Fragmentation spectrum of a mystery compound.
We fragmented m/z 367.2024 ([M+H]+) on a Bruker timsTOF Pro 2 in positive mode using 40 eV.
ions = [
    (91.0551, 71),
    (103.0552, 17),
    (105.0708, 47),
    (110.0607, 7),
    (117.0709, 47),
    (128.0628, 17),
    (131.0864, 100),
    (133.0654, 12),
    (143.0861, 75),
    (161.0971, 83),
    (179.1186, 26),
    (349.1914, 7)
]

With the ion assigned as [M+H]+, the free molecule has mass 367.2024 - 1.0073 = 366.1951.
Tolerance 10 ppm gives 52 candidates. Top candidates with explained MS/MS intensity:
C22H26N2O3 +2.1 ppm, 100%
C17H27ClN6O +4.5 ppm, 100%
C16H27N6O2P +5.0 ppm, 100%
Parsimony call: C22H26N2O3 (+2.1 ppm, RDBE 11) beats C17H27ClN6O, which covers the fragments equally but needs more heteroatom kinds.
Going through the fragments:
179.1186 C10H15N2O+, loss of C12H12O2
161.0971 C11H13O+, loss of C11H14N2O2
143.0861 C11H11+, loss of C11H16N2O3
131.0864 C10H11+, loss of C12H16N2O3
128.0628 C10H8+, loss of C12H19N2O3
117.0709 C9H9+, loss of C13H18N2O3
105.0708 C8H9+, loss of C14H18N2O3
103.0552 C8H7+, loss of C14H20N2O3
91.0551 C7H7+, loss of C15H20N2O3
These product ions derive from O=C(N1CCC(OCc2ccncc2)C1)C1(c2ccccc2)CCOCC1, molecular formula C22H26N2O3.
